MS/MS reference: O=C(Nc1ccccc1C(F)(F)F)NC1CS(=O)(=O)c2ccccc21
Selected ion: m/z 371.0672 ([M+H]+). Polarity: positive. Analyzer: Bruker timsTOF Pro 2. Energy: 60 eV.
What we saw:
strong (>30%): 77.0387 [C6H5+] 103.0544 [C8H7+] 168.0260 [C8H4F2NO+]
medium (5-30%): 117.0455 142.0466 [C7H6F2N+] 145.0401 [C8H5N2O+] 167.0165 [C8H7O2S+]
weak (<5%): 102.0345 102.0466 [C8H6+] 109.0106 [C6H5S+] 111.0266 [C6H7S+] 118.0413 [C8H6O+] 121.0112 [C7H5S+] 122.0399 [C7H5FN+] 137.0056 [C7H5OS+]
